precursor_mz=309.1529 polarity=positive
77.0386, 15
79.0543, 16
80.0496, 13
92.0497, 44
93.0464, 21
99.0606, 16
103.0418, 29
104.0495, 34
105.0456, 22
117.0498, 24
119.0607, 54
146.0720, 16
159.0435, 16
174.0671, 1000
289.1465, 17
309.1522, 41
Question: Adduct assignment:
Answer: [M+H]+
Question: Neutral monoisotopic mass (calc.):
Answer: 308.1449
Question: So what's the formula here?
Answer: C15H18F2N4O
Question: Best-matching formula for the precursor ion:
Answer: C15H19F2N4O+
Question: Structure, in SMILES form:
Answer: Cn1ncc(C(=O)NC2CCC(F)(F)CC2)c1-n1cccc1
Question: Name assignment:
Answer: N-(4,4-difluorocyclohexyl)-1-methyl-5-(1H-pyrrol-1-yl)-1H-pyrazole-4-carboxamide
Question: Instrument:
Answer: Bruker timsTOF Pro 2
Question: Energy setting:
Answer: stepped 20/40/60 eV
Question: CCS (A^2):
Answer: 170.2
